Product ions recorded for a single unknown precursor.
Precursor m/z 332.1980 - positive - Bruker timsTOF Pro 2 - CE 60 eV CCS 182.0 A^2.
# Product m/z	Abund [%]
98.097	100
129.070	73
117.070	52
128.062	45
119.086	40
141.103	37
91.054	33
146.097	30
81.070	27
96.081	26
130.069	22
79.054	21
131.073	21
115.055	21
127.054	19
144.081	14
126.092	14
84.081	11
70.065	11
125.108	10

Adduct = [M+NH4]+
Fragments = 129.070 C10H9+, 117.070 C9H9+, 98.097 C6H12N+
Diagnostic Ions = 91.054 = benzyl/tropylium
Formula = C18H22N2O3
Smiles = COc1ccc(C(=O)N2CCCC3C(=O)NCC32)cc1C1CC1
